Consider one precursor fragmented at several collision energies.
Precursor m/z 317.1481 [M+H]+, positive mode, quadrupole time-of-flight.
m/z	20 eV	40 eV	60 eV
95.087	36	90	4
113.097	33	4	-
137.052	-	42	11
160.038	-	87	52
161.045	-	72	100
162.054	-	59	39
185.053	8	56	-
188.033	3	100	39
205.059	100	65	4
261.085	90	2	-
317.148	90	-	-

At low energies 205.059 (C8H8F3N2O+) dominates the spectrum; 161.045 (C7H6F3N+) does so at high energies.
FORMULA: C15H19F3N2O2
SMILES: CC1(C)CC(NC(=O)Cc2cnccc2C(F)(F)F)CCO1
